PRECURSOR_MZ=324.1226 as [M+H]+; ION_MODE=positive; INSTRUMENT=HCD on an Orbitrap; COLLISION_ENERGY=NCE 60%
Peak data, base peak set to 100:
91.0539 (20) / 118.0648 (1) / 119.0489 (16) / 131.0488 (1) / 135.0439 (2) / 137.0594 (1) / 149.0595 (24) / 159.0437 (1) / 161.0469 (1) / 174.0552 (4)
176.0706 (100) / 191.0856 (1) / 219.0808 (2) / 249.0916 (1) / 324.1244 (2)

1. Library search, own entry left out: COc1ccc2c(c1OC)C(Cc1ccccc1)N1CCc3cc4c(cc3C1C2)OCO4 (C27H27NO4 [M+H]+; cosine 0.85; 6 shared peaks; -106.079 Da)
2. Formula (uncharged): C19H17NO4
3. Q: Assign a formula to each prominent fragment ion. 176.0706 C10H10NO2+; 174.0552 C10H8NO2+; 149.0595 C9H9O2+; 119.0489 C8H7O+; 91.0539 C7H7+
4. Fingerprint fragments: 135.0439 = methylenedioxybenzyl or methoxybenzoyl; 91.0539 = benzyl/tropylium
5. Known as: (S)-Stylopine
6. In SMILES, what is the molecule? c1cc2c(c3c1CC1c4cc5c(cc4CCN1C3)OCO5)OCO2
